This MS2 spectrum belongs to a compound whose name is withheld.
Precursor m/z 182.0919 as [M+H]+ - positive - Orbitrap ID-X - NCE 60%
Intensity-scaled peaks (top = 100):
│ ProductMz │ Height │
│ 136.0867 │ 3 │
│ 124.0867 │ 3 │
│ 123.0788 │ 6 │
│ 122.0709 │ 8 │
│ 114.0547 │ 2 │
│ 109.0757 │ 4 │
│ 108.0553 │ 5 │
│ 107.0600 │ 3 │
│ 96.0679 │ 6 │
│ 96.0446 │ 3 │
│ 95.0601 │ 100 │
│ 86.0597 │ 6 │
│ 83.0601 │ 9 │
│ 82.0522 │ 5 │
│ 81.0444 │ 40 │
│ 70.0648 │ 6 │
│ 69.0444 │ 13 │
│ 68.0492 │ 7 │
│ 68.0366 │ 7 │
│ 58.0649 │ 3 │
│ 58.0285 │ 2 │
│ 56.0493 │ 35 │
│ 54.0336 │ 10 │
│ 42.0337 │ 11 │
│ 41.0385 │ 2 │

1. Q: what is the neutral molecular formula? C8H11N3O2
2. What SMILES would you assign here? O=C(O)CN1CCn2ccnc2C1
